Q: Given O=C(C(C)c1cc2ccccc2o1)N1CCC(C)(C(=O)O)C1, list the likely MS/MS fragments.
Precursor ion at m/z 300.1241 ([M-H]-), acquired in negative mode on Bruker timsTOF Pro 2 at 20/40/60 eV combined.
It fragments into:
+++ 30-100%: [128.0720 [C6H10NO2-]	145.0658 [C10H9O-]	300.1238 [C17H18NO4-]]
++ 5-30%: [130.0428 [C9H6O-]	143.0501 [C10H7O-]]
+ 0-5%: [106.0418]
Ion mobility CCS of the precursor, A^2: 186.0
